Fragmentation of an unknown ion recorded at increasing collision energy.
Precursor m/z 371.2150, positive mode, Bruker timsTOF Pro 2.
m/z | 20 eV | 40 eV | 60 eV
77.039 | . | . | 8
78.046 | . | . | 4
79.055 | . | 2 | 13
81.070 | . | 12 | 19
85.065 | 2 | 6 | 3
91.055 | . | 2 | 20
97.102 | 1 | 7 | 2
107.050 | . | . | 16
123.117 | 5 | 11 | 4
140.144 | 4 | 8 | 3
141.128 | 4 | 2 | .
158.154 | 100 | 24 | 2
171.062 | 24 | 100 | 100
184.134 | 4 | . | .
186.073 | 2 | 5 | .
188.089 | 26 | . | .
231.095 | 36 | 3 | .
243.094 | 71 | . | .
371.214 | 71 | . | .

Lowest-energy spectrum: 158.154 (C9H20NO+) on top. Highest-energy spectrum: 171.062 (C9H9F2O+) on top.
Adduct: [M+H]+
Fragment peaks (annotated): 243.094 C11H13F2N2O2+; 231.095 C10H13F2N2O2+; 188.089 C9H12F2NO+; 171.062 C9H9F2O+; 158.154 C9H20NO+; 123.117 C9H15+; 81.070 C6H9+
Formula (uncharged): C19H28F2N2O3
What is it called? 3-{[(2S,3R)-2-tert-butyloxolan-3-yl]methyl}-1-{[3-(2,2-difluoroethoxy)phenyl]methyl}urea
Connectivity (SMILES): CC(C)(C)C1OCCC1CNC(=O)NCc1cccc(OCC(F)F)c1
